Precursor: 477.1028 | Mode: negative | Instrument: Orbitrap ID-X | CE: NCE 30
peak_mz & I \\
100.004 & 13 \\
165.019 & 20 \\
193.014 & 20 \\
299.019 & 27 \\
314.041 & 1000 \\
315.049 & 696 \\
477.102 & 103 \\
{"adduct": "[M-H]-", "formula": "C22H22O12", "fragments": "315.049 C16H11O7-; 314.041 C16H10O7-", "rdbe": "12", "class": "Phenylpropanoids and polyketides > Flavonoids > Flavonoid glycosides", "np_class": "Shikimates and Phenylpropanoids / Flavonoids / Flavonols", "smiles": "COc1cc(O)c2c(=O)c(OC3OC(CO)C(O)C(O)C3O)c(-c3ccc(O)c(O)c3)oc2c1", "name": "Rhamnetin 3-O-"}
